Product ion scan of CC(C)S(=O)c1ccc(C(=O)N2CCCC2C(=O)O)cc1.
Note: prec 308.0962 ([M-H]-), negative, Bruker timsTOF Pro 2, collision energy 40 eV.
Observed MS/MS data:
92.026, 20 / 108.004, 312 <C6H4S-> / 114.056, 86 <C5H8NO2-> / 123.999, 1000 <C6H4OS-> / 135.999, 104 <C7H4OS-> / 151.994, 203 <C7H4O2S-> / 165.024, 63 / 188.071, 74 <C11H10NO2-> / 190.089, 78 <C11H12NO2-> / 192.049, 106 <C10H10NOS-> / 204.049, 262 <C11H10NOS-> / 220.044, 346 <C11H10NO2S->
Collision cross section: 174.8
